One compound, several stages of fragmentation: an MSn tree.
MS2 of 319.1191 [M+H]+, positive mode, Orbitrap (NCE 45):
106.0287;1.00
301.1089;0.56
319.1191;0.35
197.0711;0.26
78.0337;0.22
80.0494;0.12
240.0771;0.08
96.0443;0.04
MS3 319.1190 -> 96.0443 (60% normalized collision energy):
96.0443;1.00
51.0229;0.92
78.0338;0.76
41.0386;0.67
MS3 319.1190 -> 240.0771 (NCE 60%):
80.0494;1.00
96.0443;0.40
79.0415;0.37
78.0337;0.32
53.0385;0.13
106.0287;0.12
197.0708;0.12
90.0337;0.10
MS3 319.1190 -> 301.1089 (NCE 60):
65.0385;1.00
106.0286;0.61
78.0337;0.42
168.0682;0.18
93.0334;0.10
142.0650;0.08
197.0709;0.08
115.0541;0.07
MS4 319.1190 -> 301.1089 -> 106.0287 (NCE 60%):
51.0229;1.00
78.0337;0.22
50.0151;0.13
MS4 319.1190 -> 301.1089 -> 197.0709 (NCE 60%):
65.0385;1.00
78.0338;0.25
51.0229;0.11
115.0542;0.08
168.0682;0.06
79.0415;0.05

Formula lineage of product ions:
C18H15N4O2+ -(C5H5N)-> C13H10N3O2+
C18H15N4O2+ -(H2O)-> C18H13N4O+ -(C12H9N3)-> C6H4NO+
C18H15N4O2+ -(H2O)-> C18H13N4O+ -(C6H4N2)-> C12H9N2O+
1. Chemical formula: C18H14N4O2
2. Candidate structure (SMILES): O=C(Nc1ccccc1NC(=O)c1cccnc1)c1cccnc1
3. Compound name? N,N'-(1,2-phenylene)dinicotinamide
